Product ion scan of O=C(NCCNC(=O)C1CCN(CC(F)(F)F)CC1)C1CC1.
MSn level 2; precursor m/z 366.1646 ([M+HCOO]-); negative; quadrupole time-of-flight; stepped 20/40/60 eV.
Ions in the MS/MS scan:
mass_to_charge <- c(84.0453, 127.0865, 149.0711, 300.1527, 320.1595, 366.1712)
abundance <- c(7, 5, 2, 36, 100, 3)
ann <- c("C4H6NO-", "C6H11N2O-", "C8H9N2O-", "C14H20F2N3O2-", "C14H21F3N3O2-", NA)
